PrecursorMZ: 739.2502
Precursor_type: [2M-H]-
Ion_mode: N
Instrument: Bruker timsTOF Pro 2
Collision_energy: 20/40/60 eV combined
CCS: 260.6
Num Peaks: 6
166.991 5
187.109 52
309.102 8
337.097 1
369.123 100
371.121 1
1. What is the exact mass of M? 370.1295
2. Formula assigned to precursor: C34H45Cl2N4O10-
3. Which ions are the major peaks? 369.123 C17H22ClN2O5-; 309.102 C15H18ClN2O3-; 187.109 C8H15N2O3-; 166.991 C8H4ClO2-
4. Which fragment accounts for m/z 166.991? C8H4ClO2-
5. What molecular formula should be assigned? C17H23ClN2O5
6. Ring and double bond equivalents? 7
7. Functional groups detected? carboxylic acid; amide; methoxy; tertiary amine; benzene ring; morpholine; aryl chloride
8. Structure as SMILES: COc1ccc(Cl)cc1CC(=O)N1CCOC(CN(C)CC(=O)O)C1
